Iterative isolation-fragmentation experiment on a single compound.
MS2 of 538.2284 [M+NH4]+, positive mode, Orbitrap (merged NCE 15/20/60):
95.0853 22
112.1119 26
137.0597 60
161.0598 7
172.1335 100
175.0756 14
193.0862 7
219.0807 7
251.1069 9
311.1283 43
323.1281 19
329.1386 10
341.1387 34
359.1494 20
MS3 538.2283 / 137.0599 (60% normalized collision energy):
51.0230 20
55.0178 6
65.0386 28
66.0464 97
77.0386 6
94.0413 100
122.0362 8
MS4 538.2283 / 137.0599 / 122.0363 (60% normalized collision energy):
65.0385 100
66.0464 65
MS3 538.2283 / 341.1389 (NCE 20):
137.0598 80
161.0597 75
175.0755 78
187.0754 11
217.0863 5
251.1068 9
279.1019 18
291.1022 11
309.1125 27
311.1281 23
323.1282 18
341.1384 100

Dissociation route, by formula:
C26H36NO11+, minus C18H27NO9 gives C8H9O2+, minus CH3 gives C7H6O2+
C26H36NO11+, minus C6H15NO6 gives C20H21O5+
{"formula": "C26H32O11", "np_class": "Shikimates and Phenylpropanoids > Lignans > Neolignans", "smiles": "COc1cc(C2Oc3c(OC)cc(C=CCO)cc3C2CO)ccc1OC1OC(CO)C(O)C(O)C1O", "name": "Dehydrodiconiferyl alcohol 4-O-beta-D-glucopyranoside", "reported_from": "Pedicularis torta, Pedicularis longiflora"}
